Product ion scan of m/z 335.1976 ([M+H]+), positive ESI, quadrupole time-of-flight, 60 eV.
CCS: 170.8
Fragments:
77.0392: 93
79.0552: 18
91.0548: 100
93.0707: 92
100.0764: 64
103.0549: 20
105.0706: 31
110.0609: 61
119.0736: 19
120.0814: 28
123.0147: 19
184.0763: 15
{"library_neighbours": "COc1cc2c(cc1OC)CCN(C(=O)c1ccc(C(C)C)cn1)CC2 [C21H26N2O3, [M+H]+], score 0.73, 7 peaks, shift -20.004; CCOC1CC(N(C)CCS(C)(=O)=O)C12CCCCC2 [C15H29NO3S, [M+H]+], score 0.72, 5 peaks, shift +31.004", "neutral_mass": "334.1893", "formula": "C18H26N2O4", "fragments": "93.0707 C7H9+, 91.0548 C7H7+, 77.0392 C6H5+", "rdbe": "7", "smiles": "CCOCc1ccc(CNC(=O)C2(O)CCCN(C(C)=O)C2)cc1"}
